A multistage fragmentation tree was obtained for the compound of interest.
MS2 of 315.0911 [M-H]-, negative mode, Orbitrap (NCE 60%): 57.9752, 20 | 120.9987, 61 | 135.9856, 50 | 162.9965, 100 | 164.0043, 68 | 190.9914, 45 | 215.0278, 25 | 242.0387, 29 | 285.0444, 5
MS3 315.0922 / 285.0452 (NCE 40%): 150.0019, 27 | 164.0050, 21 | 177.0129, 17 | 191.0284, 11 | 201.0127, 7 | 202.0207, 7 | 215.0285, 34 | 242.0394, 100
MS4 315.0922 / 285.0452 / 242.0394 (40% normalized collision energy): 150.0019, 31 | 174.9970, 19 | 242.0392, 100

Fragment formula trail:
C15H15N4O2S-, minus C2H6 gives C13H9N4O2S-, minus CHNO gives C12H8N3OS-
1. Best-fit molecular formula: C15H16N4O2S
2. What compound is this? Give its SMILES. CCn1nc(C)cc1C(=O)Nc1nc2ccc(OC)cc2s1
3. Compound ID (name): 1-ethyl-N-(6-methoxy-1,3-benzothiazol-2-yl)-3-methyl-1H-pyrazole-5-carboxamide
